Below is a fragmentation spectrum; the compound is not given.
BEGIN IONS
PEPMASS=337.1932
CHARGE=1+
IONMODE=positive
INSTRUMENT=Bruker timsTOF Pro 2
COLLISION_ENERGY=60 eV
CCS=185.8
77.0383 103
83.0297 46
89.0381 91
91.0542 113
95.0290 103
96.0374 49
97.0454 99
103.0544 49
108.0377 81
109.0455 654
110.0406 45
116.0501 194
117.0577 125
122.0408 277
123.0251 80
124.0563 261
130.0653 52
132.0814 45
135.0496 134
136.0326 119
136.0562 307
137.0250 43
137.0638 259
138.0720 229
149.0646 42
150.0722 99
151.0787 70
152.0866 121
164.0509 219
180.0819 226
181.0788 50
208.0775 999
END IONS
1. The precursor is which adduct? [M+H]+
2. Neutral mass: 336.1849
3. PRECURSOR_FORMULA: C18H26FN2O3+
4. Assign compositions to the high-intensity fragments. 208.0775 C11H11FNO2+; 180.0819 C10H11FNO+; 138.0720 C8H9FN+; 137.0638 C8H8FN+; 136.0562 C8H7FN+; 124.0563 C7H7FN+; 122.0408 C7H5FN+; 109.0455 C7H6F+
5. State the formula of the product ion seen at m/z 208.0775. C11H11FNO2+
6. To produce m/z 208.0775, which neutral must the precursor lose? C7H15NO
7. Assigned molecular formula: C18H25FN2O3
8. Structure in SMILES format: O=C(NC(CO)C1CCCC1)c1ccc(N2CCOCC2)c(F)c1
